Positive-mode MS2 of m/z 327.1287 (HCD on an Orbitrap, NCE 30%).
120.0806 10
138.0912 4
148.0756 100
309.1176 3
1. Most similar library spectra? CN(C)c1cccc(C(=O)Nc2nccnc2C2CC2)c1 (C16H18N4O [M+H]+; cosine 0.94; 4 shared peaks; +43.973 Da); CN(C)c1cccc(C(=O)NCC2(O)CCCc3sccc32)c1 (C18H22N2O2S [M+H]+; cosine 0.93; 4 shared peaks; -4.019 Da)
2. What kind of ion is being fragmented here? [M+H]+
3. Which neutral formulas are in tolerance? C14H19FN4O2S (+0.5 ppm), C18H24Cl2O (+3.1 ppm), C9H14F4N8O (-3.8 ppm), C17H18N4OS (+4.0 ppm); 24 CHNOPSFCl formulas within 5 ppm
4. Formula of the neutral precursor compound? C17H18N4OS
5. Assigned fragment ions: 148.0756 C9H10NO+, 120.0806 C8H10N+
6. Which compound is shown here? 3-(DIMETHYLAMINO)-N-[2-METHYL-5-(1H-PYRAZOL-5-YL)THIOPHEN-3-YL]BENZAMIDE
7. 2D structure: Cc1sc(-c2ccn[nH]2)cc1NC(=O)c1cccc(N(C)C)c1
